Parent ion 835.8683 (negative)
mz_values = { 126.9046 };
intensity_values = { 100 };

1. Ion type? [M+HCOO]-
2. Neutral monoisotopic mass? 790.8698
3. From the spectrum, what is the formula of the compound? C18H24I3N3O8
4. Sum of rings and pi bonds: 7
5. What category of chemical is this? Benzene and substituted derivatives / Benzoic acids and derivatives
6. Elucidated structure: CC(=O)N(CC(O)CO)c1c(I)c(C(=O)NCCO)c(I)c(C(=O)NCC(O)CO)c1I
7. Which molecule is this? ioxilan
8. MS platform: Orbitrap ID-X
9. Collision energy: 60% (normalized)
